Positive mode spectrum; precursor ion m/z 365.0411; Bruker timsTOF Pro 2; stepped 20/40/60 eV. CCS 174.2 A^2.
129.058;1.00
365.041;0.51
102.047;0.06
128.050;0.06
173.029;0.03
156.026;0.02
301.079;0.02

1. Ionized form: [M+H]+
2. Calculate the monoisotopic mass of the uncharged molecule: 364.0329
3. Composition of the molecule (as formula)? C16H10F2N2O4S
4. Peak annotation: 128.050 C9H6N+
5. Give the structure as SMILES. O=C(O)c1cc(NS(=O)(=O)c2cccc3ncccc23)c(F)cc1F
